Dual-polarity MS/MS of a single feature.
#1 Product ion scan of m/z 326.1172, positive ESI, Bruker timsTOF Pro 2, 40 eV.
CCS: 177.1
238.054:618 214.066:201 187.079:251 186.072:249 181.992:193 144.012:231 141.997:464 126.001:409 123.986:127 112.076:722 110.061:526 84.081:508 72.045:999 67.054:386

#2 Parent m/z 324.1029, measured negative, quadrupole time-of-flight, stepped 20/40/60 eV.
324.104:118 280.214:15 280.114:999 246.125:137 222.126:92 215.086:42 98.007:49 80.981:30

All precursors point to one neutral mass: 325.1099 from 326.1172 as [M+H]+; 325.1102 from 324.1029 as [M-H]-.
formula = C14H19N3O4S
fragments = from the [M-H]- precursor, 280.114 C13H18N3O2S-; 98.007 C4H4NS-; 80.981 C4HS-
name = 5-[1-(dimethylcarbamoyl)piperidine-4-amido]thiophene-3-carboxylic acid
smiles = CN(C)C(=O)N1CCC(C(=O)Nc2cc(C(=O)O)cs2)CC1
